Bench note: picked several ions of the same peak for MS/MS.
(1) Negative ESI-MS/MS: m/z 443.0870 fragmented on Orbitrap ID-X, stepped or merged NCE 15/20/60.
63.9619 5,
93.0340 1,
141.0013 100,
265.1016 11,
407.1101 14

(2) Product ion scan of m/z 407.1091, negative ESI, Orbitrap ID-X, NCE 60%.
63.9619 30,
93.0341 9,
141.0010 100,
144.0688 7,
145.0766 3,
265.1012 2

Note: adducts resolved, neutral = 408.1176 from 443.0870 as [M+Cl]-; 408.1164 from 407.1091 as [M-H]-.
Give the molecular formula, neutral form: C19H24N2O4S2. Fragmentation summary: from the [M-H]- precursor, 144.0688 C9H8N2-; 141.0010 C6H5O2S-; 63.9619 O2S-. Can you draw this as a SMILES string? c1cccc(S(=O)(=O)N2CCCc3cc(NS(=O)(=O)CC(C)C)ccc32)c1.
